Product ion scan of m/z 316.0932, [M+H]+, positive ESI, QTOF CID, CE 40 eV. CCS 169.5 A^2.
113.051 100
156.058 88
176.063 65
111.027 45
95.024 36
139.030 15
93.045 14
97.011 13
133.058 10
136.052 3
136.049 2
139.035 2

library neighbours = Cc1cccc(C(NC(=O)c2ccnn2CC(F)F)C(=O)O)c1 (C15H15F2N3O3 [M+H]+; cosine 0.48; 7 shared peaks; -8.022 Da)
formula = C13H15F2N3O2S
groups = amide, alcohol, thiophene, pyrazole
smiles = O=C(NC(CCO)c1cccs1)c1ccnn1CC(F)F
name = 1-(2,2-difluoroethyl)-N-[3-hydroxy-1-(thiophen-2-yl)propyl]-1H-pyrazole-5-carboxamide
